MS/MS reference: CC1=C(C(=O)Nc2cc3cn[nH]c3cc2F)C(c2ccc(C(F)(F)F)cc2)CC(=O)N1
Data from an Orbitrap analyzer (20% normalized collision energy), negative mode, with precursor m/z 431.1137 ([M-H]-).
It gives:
176.025 29
254.079 34
264.063 47
265.072 198
368.100 36 C20H13F3N3O-
411.106 999 C21H14F3N4O2-
431.112 379 C21H15F4N4O2-
